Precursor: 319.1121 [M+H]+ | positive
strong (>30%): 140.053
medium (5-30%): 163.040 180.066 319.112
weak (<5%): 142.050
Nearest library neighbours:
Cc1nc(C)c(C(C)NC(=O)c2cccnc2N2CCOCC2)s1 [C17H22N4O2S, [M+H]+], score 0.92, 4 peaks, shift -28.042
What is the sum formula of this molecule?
C16H18N2O3S
Key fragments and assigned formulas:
180.066 C9H10NO3+, 163.040 C9H7O3+, 140.053 C7H10NS+
RDBE:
9
Identify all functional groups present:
amide, benzene ring, thiazole
Give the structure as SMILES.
c1csc(C(C)(CC)NC(=O)c2cccc3c2OCCO3)n1
Instrument:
Bruker timsTOF Pro 2
Energy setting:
20 eV
Collision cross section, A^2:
170.5
